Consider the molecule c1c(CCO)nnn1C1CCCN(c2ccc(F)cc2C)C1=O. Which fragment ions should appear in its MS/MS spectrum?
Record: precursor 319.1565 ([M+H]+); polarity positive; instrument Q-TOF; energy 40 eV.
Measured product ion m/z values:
# mz;INTENSITY;Annotation
96.0565;0.04;
109.0449;0.06;C7H6F+
114.0675;0.03;C4H8N3O+
120.0802;0.04;C8H10N+
124.0560;0.03;C7H7FN+
125.0641;0.10;C7H8FN+
136.0560;0.23;C8H7FN+
138.0718;0.27;C8H9FN+
148.0568;0.03;C9H7FN+
150.0706;0.05;C9H9FN+
151.0439;0.03;
163.0802;0.05;C10H10FN+
164.0863;0.03;C10H11FN+
176.0873;0.05;C11H11FN+
178.1025;1.00;C11H13FN+
179.0751;0.05;
188.0874;0.04;C12H11FN+
192.0825;0.12;C11H11FNO+
193.1144;0.03;
206.0979;0.76;C12H13FNO+
